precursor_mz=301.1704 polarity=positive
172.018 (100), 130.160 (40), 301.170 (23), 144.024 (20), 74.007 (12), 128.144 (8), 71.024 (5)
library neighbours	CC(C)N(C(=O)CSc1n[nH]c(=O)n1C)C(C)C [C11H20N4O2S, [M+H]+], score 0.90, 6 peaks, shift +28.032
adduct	[M+H]+
formula	C13H24N4O2S
fragments	144.024 C4H6N3OS+, 130.160 C8H20N+, 128.144 C8H18N+
smiles	CC(C)CN(CC(C)C)C(=O)CSc1n[nH]c(=O)n1C
name	2-[(4-methyl-5-oxo-4,5-dihydro-1H-1,2,4-triazol-3-yl)sulfanyl]-N,N-bis(2-methylpropyl)acetamide
instrument	Bruker timsTOF Pro 2
collision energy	stepped 20/40/60 eV
ccs	174.3
